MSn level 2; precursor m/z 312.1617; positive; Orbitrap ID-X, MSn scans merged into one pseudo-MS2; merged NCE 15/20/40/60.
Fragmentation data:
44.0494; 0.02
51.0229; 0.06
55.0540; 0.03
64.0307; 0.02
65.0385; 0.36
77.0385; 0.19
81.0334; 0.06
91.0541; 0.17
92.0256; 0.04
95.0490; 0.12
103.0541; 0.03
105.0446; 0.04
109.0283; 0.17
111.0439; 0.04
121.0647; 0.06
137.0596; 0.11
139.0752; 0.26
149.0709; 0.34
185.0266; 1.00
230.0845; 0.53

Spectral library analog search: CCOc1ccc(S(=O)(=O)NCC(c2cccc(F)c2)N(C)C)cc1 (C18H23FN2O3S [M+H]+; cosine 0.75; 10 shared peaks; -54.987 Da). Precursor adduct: [M+H]+. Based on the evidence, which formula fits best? C16H25NO3S. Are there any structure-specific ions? 77.0385 = phenyl. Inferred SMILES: CCOc1ccc(S(=O)(=O)N(CC)C2CCCCC2)cc1.
